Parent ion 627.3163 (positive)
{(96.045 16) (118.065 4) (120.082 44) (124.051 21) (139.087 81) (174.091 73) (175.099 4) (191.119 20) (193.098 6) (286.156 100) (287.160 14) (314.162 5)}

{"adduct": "[2M+H]+", "formula": "C16H19N5O2", "smiles": "CC1CC(NC(=O)Cc2cnnn2C)C(=O)N1c1ccccc1", "instrument": "Bruker timsTOF Pro 2", "collision_energy": "60 eV", "ccs": "236.6"}
